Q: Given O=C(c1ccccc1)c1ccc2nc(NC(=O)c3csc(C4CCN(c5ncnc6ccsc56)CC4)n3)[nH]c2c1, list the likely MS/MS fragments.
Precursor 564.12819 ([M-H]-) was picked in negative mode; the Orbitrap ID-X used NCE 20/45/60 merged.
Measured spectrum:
big peaks [> 30 %]: m/z 262.06110, 564.12598
mid-size peaks [5–30 %]: m/z 236.08193, 303.08736, 521.12103, 530.13889
small peaks [≤ 5 %]: m/z 244.05058, 259.07385, 367.11815
